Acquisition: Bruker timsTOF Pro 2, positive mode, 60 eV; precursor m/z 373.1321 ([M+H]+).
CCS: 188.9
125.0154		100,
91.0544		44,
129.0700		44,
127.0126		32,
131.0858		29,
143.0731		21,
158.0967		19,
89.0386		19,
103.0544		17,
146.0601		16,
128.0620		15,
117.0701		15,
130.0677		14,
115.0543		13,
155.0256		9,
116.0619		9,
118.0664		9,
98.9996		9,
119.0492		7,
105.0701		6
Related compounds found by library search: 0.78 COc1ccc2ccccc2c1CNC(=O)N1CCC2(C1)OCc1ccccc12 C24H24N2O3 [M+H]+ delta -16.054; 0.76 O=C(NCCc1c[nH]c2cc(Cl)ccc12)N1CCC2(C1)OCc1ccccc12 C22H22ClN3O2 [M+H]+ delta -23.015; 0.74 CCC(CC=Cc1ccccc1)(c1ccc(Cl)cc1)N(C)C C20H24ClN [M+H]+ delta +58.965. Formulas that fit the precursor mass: C21H16F4N2 (-0.4 ppm), C15H24ClF3N2OS (-0.5 ppm), C11H14F6N8 (+0.7 ppm), C16H22F2N4S2 (-1.5 ppm), C20H21ClN2O3 (+2.0 ppm); 112 CHNOPSFCl formulas within 10 ppm. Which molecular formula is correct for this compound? C20H21ClN2O3. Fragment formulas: 129.0700 C10H9+; 125.0154 C7H6Cl+; 91.0544 C7H7+. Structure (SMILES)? COc1cccc(Cl)c1CNC(=O)N1CCC2(C1)OCc1ccccc12.
